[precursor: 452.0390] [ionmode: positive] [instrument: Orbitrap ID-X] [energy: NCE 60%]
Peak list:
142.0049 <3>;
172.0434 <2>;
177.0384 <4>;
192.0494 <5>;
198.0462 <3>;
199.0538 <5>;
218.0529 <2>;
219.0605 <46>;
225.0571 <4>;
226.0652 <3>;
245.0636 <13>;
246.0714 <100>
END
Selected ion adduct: [M+H]+
Monoisotopic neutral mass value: 451.0317
Which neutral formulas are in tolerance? C18H12ClF2N5O3S (0.0 ppm), C23H9ClF3N3O2 (-4.0 ppm), C12H15FN7O5PS2 (+4.3 ppm); 181 CHNOPSFCl formulas within 5 ppm
Give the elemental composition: C18H12ClF2N5O3S
Main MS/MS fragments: 245.0636 C12H7F2N4+; 225.0571 C12H6FN4+
What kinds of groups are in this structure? methoxy; aniline nitrogen; sulfonamide; benzene ring; pyridine; pyrimidine; aryl fluoride
Identify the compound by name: GCN2iB
Propose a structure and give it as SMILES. COc1ncc(Cl)cc1S(=O)(=O)Nc1ccc(F)c(C#Cc2cnc(N)nc2)c1F
